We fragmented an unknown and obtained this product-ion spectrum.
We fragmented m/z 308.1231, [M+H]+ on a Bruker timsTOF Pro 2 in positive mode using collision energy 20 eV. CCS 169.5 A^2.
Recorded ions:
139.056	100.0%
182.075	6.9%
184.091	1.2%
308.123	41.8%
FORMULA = C15H18FN3OS
SMILES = COc1ccc(CSc2nnc3n2CCCCC3)cc1F
